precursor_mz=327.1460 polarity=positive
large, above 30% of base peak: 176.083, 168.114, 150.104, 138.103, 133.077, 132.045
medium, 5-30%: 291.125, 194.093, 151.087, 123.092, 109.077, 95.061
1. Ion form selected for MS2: [M+H]+
2. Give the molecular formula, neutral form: C17H18N4O3
3. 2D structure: Cn1nccc1C1OCCC1NC(=O)Cc1noc2ccccc12
4. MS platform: Bruker timsTOF Pro 2
5. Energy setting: 40 eV
